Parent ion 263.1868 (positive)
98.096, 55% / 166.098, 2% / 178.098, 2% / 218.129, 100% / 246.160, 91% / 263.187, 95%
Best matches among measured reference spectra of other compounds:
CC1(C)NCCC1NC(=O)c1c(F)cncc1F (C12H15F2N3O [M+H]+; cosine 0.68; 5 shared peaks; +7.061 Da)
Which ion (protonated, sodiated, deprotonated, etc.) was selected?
[M+H]+
Suggest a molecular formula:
C14H22N4O
Which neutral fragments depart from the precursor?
H3N (ammonia) to 246.160, C2H7N (dimethylamine or ethylamine) to 218.129
Moieties:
amide; primary amine; pyridine; pyrrolidine
What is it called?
6-[3-(2-aminoethyl)pyrrolidin-1-yl]-N,N-dimethylpyridine-3-carboxamide
Structure, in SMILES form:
CN(C)C(=O)c1ccc(N2CCC(CCN)C2)nc1
Instrument:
Orbitrap ID-X
Collision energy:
20% (normalized)
